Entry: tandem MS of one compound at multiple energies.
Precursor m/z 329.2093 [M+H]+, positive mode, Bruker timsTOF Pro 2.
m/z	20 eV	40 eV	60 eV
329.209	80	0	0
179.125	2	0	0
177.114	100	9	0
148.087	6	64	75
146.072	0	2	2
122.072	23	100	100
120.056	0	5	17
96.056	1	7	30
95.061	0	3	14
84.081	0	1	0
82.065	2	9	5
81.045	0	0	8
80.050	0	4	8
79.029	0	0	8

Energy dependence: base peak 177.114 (C9H13N4+) at low CE -> 122.072 (C6H8N3+) at high CE.
Assign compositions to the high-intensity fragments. 177.114 C9H13N4+; 148.087 C8H10N3+; 122.072 C6H8N3+; 120.056 C6H6N3+; 96.056 C4H6N3+; 95.061 C5H7N2+. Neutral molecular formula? C17H24N6O. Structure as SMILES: Cn1nccc1C1OCCC1CN1CCN(c2cccnn2)CC1.
